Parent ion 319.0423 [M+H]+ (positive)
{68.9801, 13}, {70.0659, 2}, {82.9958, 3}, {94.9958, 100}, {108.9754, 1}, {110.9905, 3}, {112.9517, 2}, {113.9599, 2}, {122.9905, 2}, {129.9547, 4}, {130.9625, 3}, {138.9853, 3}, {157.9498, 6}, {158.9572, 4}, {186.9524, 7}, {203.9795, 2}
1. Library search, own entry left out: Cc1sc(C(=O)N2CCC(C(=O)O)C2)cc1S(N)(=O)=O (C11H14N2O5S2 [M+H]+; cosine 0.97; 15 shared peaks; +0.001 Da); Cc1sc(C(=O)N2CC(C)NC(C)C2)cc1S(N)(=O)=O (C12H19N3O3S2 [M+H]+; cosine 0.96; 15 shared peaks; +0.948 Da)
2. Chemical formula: C11H14N2O5S2
3. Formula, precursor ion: C11H15N2O5S2+
4. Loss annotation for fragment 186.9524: C5H12N2O2
5. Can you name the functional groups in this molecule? carboxylic acid; amide; sulfonamide; pyrrolidine; thiophene
6. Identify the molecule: 1-(5-methyl-4-sulfamoylthiophene-2-carbonyl)pyrrolidine-2-carboxylic acid
7. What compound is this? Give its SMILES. Cc1sc(C(=O)N2CCCC2C(=O)O)cc1S(N)(=O)=O
8. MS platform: Bruker timsTOF Pro 2
9. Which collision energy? 60 eV
10. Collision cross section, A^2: 171.9
